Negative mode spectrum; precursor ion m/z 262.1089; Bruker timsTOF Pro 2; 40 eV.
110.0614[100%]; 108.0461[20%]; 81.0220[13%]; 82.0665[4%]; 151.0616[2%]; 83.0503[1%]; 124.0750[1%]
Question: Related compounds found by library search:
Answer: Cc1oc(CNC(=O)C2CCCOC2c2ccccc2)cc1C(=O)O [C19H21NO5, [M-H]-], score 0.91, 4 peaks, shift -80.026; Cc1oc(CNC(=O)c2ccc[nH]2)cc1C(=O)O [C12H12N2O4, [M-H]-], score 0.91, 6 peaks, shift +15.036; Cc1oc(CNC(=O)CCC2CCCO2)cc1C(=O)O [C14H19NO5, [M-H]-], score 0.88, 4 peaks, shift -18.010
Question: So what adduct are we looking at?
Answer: [M-H]-
Question: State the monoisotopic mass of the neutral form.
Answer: 263.1158
Question: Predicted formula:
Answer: C14H17NO4
Question: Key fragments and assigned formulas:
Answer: 110.0614 C6H8NO-; 108.0461 C6H6NO-; 82.0665 C5H8N-; 81.0220 C4H3NO-
Question: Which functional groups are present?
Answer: carboxylic acid; amide; furan
Question: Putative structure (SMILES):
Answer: C1(CC(=O)NCc2cc(C(=O)O)c(C)o2)C=CCC1
